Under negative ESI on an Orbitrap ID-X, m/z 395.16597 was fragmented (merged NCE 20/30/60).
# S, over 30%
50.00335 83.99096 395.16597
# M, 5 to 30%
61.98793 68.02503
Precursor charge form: [M-H]-
Anyone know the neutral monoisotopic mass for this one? 396.1732
Formula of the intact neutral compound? C20H24N6OS
Annotate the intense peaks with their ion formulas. 83.99096 C3H2NS-; 68.02503 C2H2N3-; 50.00335 C3N-
Structure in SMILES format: O=C(CN1CCC(Cn2ccnn2)CC1)NC(c1ccccc1)c1nccs1
